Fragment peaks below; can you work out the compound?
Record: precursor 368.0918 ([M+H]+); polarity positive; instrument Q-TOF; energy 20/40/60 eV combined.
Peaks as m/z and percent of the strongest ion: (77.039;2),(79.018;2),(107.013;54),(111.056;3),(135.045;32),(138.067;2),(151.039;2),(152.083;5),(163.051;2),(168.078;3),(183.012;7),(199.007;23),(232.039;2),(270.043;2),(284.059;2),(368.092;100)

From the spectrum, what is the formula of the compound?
C15H17N3O6S
Which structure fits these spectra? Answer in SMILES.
Cc1nnc(C2CN(S(=O)(=O)c3cccc4c3OCCO4)CCO2)o1
